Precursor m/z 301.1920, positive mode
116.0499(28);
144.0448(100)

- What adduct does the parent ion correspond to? [M+H]+
- Computed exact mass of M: 300.1838
- Candidate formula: C18H24N2O2
- Ion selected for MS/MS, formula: C18H25N2O2+
- Peak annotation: 144.0448 C9H6NO+, 116.0499 C8H6N+
- Structure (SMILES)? CC(C)CC1(CO)CCCN1C(=O)c1ccc2cc[nH]c2c1
- Instrument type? Bruker timsTOF Pro 2
- Which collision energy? 40 eV
- Collision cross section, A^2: 173.8
